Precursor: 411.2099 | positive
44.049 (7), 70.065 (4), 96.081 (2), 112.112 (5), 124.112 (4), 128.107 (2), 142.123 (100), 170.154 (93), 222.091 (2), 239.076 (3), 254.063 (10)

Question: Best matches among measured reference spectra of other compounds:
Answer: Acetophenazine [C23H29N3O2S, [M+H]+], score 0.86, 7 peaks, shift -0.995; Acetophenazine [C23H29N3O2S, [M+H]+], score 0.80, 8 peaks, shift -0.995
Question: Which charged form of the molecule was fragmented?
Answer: [M+H]+
Question: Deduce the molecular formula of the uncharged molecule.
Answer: C24H30N2O2S
Question: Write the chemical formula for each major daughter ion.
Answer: 254.063 C15H12NOS+; 170.154 C10H20NO+; 142.123 C8H16NO+; 112.112 C7H14N+; 44.049 C2H6N+
Question: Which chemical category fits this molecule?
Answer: Organoheterocyclic compounds > Benzothiazines > Phenothiazines
Question: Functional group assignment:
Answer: ketone, alcohol, tertiary amine, aniline nitrogen, benzene ring, piperidine
Question: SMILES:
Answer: CC(=O)c1ccc2c(c1)N(CCCN1CCC(CCO)CC1)c1ccccc1S2
Question: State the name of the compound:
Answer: Piperacetazine
Question: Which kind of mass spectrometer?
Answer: Orbitrap ID-X
Question: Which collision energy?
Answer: 45% (normalized)
